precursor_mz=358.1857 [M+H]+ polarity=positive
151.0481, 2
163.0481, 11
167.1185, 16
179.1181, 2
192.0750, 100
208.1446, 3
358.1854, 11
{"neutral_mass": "357.1776", "formula": "C16H22F3N5O", "smiles": "CCn1nccc1C1OCCC1CNCc1nccn1CC(F)(F)F", "instrument": "Bruker timsTOF Pro 2", "collision_energy": "20 eV", "ccs": "175.3"}
